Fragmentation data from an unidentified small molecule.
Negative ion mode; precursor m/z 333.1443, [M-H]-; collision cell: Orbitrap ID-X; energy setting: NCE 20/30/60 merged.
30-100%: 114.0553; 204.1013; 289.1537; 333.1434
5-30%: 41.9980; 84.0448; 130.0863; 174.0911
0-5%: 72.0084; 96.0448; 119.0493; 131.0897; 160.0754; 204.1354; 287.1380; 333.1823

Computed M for [M-H]-: 333.1443 + 1.0073 = 334.1516
Even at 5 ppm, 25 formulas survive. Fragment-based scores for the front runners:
C10H19FN8O4 +0.7 ppm, 78%
C15H24F2N2O2S -3.2 ppm, 99%
C15H21F3N2O3 +3.4 ppm, 78%
C17H22N2O5 -3.9 ppm, 99%
C13H18N8O3 +4.2 ppm, 78%
Coverage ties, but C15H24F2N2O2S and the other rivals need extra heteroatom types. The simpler C17H22N2O5 is right (-3.9 ppm; RDBE 8).
Fragments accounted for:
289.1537 C16H21N2O3-, loss of carbon dioxide (CO2)
204.1013 C12H14NO2-, loss of C5H7NO3
174.0911 C11H12NO-, loss of C6H9NO4
130.0863 C6H12NO2-, loss of C11H9NO3
114.0553 C5H8NO2-, loss of C12H13NO3
84.0448 C4H6NO-, loss of C13H15NO4
41.9980 CNO-, loss of C16H21NO4; cyanate
Observed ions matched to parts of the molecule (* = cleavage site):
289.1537 *C(CC)NC(=O)c1ccc(CNC(=O)C2CCCO2)cc1
204.1013 *c1ccc(CNC(=O)C2CCCO2)cc1
174.0911 *Cc1ccc(C(=O)NC(*)CC)cc1
130.0863 *CNC(=O)C1CCCO1
Record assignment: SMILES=CCC(NC(=O)c1ccc(CNC(=O)C2CCCO2)cc1)C(=O)O; formula=C17H22N2O5
Spatial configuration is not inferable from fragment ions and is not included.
